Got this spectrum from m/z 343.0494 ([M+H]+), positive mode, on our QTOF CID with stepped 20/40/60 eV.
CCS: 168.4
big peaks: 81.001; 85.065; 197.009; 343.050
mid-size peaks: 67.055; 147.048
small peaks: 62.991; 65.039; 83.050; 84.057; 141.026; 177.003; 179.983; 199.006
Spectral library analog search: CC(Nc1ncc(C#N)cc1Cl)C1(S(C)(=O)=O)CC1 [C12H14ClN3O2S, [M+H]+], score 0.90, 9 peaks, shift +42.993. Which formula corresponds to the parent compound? C12H14ClF3N2O2S. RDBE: 5. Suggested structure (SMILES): FC(F)(F)c1cnc(NC(C)C2(S(C)(=O)=O)CC2)c(Cl)c1.
